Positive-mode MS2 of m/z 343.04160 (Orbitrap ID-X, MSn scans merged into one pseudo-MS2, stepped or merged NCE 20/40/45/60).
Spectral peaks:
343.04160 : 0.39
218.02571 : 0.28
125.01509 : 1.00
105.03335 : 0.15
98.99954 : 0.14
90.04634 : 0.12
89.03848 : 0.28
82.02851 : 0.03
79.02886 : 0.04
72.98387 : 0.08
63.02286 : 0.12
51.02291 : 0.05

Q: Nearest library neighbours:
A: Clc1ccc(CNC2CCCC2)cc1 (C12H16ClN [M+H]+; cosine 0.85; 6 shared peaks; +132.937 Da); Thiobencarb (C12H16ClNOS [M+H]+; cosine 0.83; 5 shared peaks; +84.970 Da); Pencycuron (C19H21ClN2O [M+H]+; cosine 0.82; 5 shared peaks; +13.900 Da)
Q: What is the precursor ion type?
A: [M+H]+
Q: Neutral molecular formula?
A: C16H11ClN4OS
Q: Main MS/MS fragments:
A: 218.02571 C9H6N4OS+, 125.01509 C7H6Cl+, 90.04634 C7H6+, 89.03848 C7H5+, 51.02291 C4H3+
Q: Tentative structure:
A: Clc1cccc(CSc2nnc3ccc(-c4ccco4)nn23)c1
